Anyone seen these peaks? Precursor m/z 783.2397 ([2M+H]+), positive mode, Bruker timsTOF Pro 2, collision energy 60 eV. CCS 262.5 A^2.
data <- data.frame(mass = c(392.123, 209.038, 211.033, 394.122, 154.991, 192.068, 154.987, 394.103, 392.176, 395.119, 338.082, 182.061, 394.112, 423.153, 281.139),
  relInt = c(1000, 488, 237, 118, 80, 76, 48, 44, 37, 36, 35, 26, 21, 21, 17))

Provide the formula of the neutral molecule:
C18H21ClF3NO3
Annotated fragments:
392.123 C18H22ClF3NO3+
Calc. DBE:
7
Best-matching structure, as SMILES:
O(c1ccc(C(=O)N2CCCC(O)(C(F)(F)F)CC2)c(Cl)c1)C1CCC1
